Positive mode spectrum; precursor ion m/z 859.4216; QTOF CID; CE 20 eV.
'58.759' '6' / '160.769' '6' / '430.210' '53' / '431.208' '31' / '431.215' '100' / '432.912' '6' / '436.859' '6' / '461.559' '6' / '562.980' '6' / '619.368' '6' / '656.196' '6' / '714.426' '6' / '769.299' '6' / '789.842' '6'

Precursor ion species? [2M+H]+. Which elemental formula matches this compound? C23H31N3O3S. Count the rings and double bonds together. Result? 10.
